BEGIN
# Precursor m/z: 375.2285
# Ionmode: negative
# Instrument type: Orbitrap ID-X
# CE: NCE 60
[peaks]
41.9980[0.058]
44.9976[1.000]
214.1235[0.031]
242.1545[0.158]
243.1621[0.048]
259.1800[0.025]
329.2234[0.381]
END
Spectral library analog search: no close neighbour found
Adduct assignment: [M+HCOO]-
Give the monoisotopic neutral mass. 330.2307
Assigned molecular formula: C20H30N2O2
Predicted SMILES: CC(C)NC(=O)C1(c2ccc(NC(=O)C(C)C)cc2)CCCCC1
